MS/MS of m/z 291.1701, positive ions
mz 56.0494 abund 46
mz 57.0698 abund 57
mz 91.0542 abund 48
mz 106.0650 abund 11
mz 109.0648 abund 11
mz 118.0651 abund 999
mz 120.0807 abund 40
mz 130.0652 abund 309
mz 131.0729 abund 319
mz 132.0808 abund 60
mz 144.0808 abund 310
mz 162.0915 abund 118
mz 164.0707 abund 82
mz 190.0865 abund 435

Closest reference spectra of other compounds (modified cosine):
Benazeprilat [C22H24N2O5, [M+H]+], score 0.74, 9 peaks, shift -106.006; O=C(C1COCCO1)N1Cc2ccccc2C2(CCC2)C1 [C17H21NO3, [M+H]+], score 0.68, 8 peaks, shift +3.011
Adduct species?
[M+H]+
Elemental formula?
C16H22N2O3
What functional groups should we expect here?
ester; lactam; primary amine; benzene ring
SMILES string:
CC(C)(C)OC(=O)CN1C(=O)C(N)CCc2ccccc21
Instrument:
Orbitrap ID-X
CE:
NCE 60
